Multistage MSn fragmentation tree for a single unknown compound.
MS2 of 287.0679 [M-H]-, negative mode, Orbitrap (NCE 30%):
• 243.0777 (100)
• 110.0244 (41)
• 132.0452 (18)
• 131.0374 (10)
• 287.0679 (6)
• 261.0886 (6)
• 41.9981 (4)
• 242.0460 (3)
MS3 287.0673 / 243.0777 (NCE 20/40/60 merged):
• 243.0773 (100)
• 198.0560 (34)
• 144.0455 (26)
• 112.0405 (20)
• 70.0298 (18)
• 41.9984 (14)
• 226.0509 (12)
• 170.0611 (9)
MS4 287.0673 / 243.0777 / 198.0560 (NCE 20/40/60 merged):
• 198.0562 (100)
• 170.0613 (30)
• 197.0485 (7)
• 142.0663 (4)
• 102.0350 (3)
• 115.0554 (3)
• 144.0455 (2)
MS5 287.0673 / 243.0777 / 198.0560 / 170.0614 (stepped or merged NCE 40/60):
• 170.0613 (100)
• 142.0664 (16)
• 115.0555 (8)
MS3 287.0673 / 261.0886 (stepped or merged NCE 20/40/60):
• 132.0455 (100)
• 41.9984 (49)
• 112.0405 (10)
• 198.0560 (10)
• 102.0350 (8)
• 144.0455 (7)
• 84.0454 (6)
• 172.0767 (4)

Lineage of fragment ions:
C14H11N2O5-, minus CO2 gives C13H11N2O3-, minus CH3NO gives C12H8NO2-, minus CO gives C11H8NO-
formula	C14H12N2O5
smiles	O=C1CCC(N2Cc3ccc(C(=O)O)cc3C2=O)C(=O)N1
